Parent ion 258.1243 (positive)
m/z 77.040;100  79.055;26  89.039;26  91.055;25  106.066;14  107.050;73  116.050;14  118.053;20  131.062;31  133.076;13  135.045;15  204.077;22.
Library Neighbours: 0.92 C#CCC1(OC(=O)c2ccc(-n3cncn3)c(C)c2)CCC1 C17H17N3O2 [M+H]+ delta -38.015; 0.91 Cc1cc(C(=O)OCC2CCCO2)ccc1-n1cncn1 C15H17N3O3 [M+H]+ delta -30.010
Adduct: [M+H]+
Neutral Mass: 257.1164
Formula: C14H15N3O2
Smiles: Cc1cc(C(=O)OC2CCC2)ccc1-n1cncn1
Instrument: Bruker timsTOF Pro 2
Collision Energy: 60 eV
Ccs: 170.9
